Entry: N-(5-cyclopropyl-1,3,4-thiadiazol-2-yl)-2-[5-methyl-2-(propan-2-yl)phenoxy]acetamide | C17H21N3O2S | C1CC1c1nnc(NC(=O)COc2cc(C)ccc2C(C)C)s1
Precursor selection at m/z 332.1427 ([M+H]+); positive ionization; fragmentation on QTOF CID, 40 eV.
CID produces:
	141.0361 (1.00)
	154.0440 (0.44)
	125.0174 (0.21)
	183.0465 (0.15)
	121.0650 (0.09)
	105.0704 (0.09)
	99.0142 (0.08)
	143.0363 (0.08)
